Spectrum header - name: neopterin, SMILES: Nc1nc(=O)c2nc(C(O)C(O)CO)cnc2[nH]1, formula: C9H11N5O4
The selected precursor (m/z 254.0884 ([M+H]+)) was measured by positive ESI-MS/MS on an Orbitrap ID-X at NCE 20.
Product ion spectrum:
+++ (30-100%) | 206.068 [C8H8N5O2+] 236.078 [C9H10N5O3+] 254.089 [C9H12N5O4+]
++ (5-30%) | 190.072 [C8H8N5O+] 193.060 194.067 [C7H8N5O2+] 218.068 [C9H8N5O2+]
+ (0-5%) | 192.052 [C7H6N5O2+]
